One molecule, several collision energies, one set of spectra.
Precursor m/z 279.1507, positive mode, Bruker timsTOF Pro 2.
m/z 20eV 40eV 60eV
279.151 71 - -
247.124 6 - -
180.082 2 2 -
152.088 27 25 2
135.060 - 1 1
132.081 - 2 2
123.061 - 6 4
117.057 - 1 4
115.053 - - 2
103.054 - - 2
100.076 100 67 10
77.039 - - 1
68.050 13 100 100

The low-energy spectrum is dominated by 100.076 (C5H10NO+), the high-energy spectrum by 68.050 (C4H6N+).
How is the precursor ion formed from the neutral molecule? [M+H]+
Major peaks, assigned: 152.088 C9H11FN+; 100.076 C5H10NO+; 68.050 C4H6N+
Neutral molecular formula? C15H19FN2O2
Structural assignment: COC1CNC(C(=O)N2CCc3cc(F)ccc3C2)C1
